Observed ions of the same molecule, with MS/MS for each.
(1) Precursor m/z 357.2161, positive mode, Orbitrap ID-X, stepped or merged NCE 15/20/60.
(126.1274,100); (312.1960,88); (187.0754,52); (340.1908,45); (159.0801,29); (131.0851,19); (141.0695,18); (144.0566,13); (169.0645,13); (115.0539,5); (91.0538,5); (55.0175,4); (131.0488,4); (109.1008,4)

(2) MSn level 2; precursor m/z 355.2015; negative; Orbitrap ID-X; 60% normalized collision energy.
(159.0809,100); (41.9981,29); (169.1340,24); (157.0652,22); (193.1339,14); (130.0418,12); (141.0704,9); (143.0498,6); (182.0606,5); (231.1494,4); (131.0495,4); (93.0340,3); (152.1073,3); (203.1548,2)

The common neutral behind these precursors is 356.2088 from 357.2161 as [M+H]+, 356.2088 from 355.2015 as [M-H]-.
Q: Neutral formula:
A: C21H28N2O3
Q: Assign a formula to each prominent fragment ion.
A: from the [M-H]- precursor, 193.1339 C11H17N2O-; 169.1340 C9H17N2O-; 159.0809 C11H11O-; 157.0652 C11H9O-; 41.9981 CNO-
Q: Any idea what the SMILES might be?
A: CC1(C)CCC(NC(=O)C2CC23CCOc2ccccc23)(C(N)=O)CC1
